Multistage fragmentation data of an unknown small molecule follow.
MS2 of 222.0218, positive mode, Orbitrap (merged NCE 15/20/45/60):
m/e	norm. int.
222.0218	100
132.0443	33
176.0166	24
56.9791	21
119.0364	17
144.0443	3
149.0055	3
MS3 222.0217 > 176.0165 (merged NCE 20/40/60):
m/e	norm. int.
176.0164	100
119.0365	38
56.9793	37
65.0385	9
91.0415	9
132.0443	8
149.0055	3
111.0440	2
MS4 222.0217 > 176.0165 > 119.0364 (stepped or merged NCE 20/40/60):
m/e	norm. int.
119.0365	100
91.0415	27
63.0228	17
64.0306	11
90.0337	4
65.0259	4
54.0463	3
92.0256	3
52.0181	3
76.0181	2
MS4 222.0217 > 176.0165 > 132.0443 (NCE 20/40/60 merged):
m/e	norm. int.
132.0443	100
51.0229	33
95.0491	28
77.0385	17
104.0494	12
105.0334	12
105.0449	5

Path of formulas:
C10H8NO3S+ -(CH2O2)-> C9H6NOS+ -(CS)-> C8H6NO+
Adduct: [M+H]+
Formula: C10H7NO3S
Smiles: O=C(O)c1csc(-c2ccc(O)cc2)n1
Name: 2-(4-hydroxyphenyl)-1,3-thiazole-4-carboxylic acid
